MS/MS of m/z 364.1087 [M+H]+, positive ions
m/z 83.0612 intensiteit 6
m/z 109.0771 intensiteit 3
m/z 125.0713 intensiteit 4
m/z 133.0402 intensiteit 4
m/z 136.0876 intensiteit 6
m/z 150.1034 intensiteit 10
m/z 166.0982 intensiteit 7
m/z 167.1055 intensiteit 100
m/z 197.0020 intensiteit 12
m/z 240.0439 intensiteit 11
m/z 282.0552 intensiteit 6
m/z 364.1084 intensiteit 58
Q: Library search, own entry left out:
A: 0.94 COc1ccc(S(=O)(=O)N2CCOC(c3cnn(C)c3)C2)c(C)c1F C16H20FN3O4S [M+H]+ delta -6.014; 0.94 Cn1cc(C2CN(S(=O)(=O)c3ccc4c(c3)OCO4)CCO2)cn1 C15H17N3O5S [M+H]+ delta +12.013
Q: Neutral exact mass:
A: 363.1001
Q: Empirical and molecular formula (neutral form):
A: C15H17N5O4S
Q: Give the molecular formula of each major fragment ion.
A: 282.0552 C11H12N3O4S+; 240.0439 C9H10N3O3S+; 197.0020 C7H5N2O3S+; 166.0982 C8H12N3O+; 150.1034 C8H12N3+
Q: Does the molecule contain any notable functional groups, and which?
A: sulfonamide, benzene ring, morpholine, imidazole, pyrazole
Q: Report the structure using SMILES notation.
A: C1CN(S(=O)(=O)c2ccc3[nH]c(=O)[nH]c3c2)CC(c2cnn(C)c2)O1
Q: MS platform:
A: Bruker timsTOF Pro 2
Q: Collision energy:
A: 20 eV
Q: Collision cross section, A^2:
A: 189.8
